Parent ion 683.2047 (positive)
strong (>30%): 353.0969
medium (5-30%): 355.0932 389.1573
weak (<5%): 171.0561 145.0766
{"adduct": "[2M+Na]+", "formula": "C14H22N2O3S2", "groups": "amide; sulfonamide; thiophene", "smiles": "S(=O)(=O)(NC1(CC(N)=O)CCC1)c1ccc(C(C)(C)C)s1", "instrument": "Bruker timsTOF Pro 2", "collision_energy": "40 eV", "ccs": "253.5"}
